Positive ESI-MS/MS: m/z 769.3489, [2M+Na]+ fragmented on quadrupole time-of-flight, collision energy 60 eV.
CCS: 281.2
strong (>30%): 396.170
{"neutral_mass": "373.1790", "formula": "C23H23N3O2"}
